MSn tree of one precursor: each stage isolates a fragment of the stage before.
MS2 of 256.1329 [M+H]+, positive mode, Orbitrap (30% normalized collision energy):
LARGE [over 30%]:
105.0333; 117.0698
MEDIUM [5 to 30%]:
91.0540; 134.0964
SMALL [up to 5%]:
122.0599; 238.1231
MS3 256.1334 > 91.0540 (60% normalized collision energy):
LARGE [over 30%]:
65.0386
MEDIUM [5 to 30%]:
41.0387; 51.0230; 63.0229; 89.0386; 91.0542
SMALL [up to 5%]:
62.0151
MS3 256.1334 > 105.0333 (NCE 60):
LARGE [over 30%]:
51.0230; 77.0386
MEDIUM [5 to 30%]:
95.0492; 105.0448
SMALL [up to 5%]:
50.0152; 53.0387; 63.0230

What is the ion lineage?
C16H18NO2+ -(C9H11NO2)-> C7H7+
C16H18NO2+ -(C9H13NO)-> C7H5O+
MolecularFormula: C16H17NO2
What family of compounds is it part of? Benzene and substituted derivatives / Phenethylamines
Title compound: N-benzoylphenylalaninol
Inferred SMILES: O=C(NC(CO)Cc1ccccc1)c1ccccc1
